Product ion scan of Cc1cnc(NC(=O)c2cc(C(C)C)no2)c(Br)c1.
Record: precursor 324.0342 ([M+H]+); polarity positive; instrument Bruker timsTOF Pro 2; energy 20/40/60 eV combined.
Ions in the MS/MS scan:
324.0345,100(C13H15BrN3O2+) 169.9601,86(C6H5BrN+) 236.9660,76 212.9661,66(C7H6BrN2O+) 253.9927,47(C9H9BrN3O+) 186.9869,30(C6H8BrN2+) 281.9876,23(C10H9BrN3O2+) 91.0419,22(C6H5N+) 90.0343,16(C6H4N+) 68.0136,16(C3H2NO+) 142.9493,15 108.0687,11(C6H8N2+) 110.0604,10(C6H8NO+) 254.9919,6 198.9868,6 107.0608,5(C6H7N2+)
Ion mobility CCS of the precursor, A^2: 167.5
